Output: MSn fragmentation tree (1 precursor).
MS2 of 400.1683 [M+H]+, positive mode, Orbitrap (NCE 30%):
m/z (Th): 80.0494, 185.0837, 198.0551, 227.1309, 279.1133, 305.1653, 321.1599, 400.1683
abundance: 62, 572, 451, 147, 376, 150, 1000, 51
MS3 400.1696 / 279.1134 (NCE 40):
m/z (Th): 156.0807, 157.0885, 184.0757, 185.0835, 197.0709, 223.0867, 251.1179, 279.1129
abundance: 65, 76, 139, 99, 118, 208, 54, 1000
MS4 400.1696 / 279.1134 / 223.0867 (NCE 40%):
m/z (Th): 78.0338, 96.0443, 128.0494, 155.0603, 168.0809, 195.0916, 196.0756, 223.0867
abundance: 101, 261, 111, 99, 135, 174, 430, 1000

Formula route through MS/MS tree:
C21H26N3O3S+, minus C4H11NOS gives C17H15N2O2+, minus C3H4O gives C14H11N2O+
Q: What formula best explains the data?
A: C21H25N3O3S
Q: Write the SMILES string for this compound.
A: CN=S1(=O)CCCC2(CCCN2C(=O)c2cccc(Oc3ccccn3)c2)C1
